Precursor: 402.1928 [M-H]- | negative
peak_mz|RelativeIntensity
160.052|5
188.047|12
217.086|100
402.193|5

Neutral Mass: 403.1995
Candidate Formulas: C22H29NO6 (+1.5 ppm), C20H31F2NO3S (+2.0 ppm), C16H30F4N3O2P (-2.7 ppm); 43 CHNOPSFCl formulas within 5 ppm
Formula: C22H29NO6
Class: Organic acids and derivatives / Carboxylic acids and derivatives
Groups: carboxylic acid, amide, benzene ring
Smiles: CCCc1cc(=O)oc2c(C)c(OC(C)C(=O)NC(C(=O)O)C(C)CC)ccc12
Name: EiM07-16925
Instrument: Orbitrap ID-X
Collision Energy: stepped or merged NCE 20/30/60
